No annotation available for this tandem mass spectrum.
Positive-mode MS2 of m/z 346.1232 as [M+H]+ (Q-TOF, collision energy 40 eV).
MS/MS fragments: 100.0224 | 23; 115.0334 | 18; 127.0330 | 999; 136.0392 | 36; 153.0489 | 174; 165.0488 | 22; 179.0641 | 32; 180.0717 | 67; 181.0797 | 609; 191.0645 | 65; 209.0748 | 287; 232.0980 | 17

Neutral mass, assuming [M+H]+: 346.1232 - 1.0073 = 345.1159 Da.
Of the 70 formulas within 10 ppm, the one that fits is C17H19N3O3S (+3.5 ppm, RDBE 10).
What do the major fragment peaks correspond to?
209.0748 C10H13N2OS+, loss of C7H7NO2
191.0645 C10H11N2S+, loss of C7H9NO3
181.0797 C9H13N2S+, loss of C8H7NO3
180.0717 C9H12N2S+, loss of C8H8NO3
153.0489 C7H9N2S+, loss of C10H11NO3
136.0392 C7H6NO2+, loss of C10H14N2OS
127.0330 C5H7N2S+, loss of C12H13NO3
Annotated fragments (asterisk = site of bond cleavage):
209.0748 *C(=O)C1CCN(c2ncc(C)s2)CC1
181.0797 *C1CCN(c2ncc(C)s2)CC1
180.0717 *C1CCN(c2ncc(C)s2)CC1
136.0392 *Nc1ccc2c(c1)OCO2
Everything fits N-(1,3-dioxaindan-5-yl)-1-(5-methyl-1,3-thiazol-2-yl)piperidine-4-carboxamide, C17H19N3O3S, SMILES Cc1cnc(N2CCC(C(=O)Nc3ccc4c(c3)OCO4)CC2)s1.
A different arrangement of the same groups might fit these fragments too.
